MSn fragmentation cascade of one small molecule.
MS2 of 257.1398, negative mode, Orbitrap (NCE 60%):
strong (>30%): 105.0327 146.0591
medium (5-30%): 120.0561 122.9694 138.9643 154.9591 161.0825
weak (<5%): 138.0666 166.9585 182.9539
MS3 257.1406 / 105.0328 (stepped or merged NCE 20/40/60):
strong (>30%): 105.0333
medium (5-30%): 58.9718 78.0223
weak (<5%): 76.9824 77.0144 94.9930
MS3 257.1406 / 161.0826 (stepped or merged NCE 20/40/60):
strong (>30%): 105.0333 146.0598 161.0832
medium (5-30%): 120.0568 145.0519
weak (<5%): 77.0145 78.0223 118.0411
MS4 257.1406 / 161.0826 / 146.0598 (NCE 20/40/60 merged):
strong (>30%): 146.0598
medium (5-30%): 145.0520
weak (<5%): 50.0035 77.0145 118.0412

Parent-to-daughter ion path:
C14H17N4O-, minus C6H8O gives C8H9N4-, minus CH3 gives C7H6N4-
Q: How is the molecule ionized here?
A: [M-H]-
Q: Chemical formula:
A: C14H18N4O
Q: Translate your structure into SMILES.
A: Cc1nn(C)c2ncc(NC(=O)C3CC3(C)C)cc12
